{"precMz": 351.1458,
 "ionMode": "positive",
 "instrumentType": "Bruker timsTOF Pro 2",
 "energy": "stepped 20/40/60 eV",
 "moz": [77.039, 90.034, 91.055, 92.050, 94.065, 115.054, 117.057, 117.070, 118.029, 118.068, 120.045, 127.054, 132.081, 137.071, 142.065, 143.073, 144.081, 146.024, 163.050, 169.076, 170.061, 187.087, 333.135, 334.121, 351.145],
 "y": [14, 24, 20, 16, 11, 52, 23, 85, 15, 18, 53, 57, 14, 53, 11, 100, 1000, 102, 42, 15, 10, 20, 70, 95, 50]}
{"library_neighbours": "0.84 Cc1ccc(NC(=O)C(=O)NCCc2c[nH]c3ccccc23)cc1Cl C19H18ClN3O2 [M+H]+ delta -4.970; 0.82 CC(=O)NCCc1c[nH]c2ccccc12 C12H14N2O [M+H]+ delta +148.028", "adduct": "[M+H]+", "neutral_mass": "350.1379", "formula": "C19H18N4O3", "fragments": "334.121 C19H16N3O3+, 333.135 C19H17N4O2+, 146.024 C8H4NO2+, 144.081 C10H10N+, 143.073 C10H9N+, 137.071 C7H9N2O+, 127.054 C10H7+, 120.045 C7H6NO+", "rdbe": "13", "smiles": "c1cc(NC(=O)C(=O)NCCc2c[nH]c3ccccc23)ccc1C(N)=O"}
